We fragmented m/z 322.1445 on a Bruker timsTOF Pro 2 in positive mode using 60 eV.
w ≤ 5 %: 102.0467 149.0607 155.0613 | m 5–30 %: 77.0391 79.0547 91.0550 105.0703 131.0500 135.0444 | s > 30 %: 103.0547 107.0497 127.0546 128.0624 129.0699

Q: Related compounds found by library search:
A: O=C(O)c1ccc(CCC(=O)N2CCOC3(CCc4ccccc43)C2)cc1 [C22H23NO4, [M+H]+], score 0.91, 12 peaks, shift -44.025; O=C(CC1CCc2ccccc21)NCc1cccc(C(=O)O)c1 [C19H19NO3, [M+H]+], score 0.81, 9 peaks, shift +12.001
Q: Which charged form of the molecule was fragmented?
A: [M+H]+
Q: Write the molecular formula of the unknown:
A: C20H19NO3
Q: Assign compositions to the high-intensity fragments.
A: 129.0699 C10H9+, 128.0624 C10H8+, 127.0546 C10H7+, 107.0497 C7H7O+, 103.0547 C8H7+
Q: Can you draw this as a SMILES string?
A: c12ccccc1C1CCC2N1C(=O)CCc1ccc(C(=O)O)cc1
